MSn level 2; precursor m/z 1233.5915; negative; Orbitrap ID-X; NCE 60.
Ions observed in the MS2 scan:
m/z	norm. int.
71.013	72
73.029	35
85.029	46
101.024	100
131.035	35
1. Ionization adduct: [M+HCOO]-
2. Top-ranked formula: C58H92O25
3. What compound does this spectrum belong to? ciwujianoside B
4. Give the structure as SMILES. C=C1CCC2(C(=O)OC3OC(COC4OC(CO)C(OC5OC(C)C(O)C(O)C5O)C(O)C4O)C(O)C(O)C3O)CCC3(C)C(=CCC4C5(C)CCC(OC6OCC(O)C(O)C6OC6OC(C)C(O)C(O)C6O)C(C)(C)C5CCC43C)C2C1
5. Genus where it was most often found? Eleutherococcus
